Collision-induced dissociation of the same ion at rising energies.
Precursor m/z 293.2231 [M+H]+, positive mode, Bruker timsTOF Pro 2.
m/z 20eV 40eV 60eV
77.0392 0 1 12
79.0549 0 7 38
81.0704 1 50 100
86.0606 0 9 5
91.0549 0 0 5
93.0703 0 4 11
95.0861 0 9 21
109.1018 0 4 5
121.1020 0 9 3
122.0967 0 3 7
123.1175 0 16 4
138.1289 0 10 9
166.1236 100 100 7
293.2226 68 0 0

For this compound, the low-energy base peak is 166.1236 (C10H16NO+) and the high-energy base peak is 81.0704 (C6H9+).
1. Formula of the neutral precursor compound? C17H28N2O2
2. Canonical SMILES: O=C(NC1CC12CCOCC2)N1CCC2(CCCCC2)C1
3. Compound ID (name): N-{6-oxaspiro[2.5]octan-1-yl}-2-azaspiro[4.5]decane-2-carboxamide
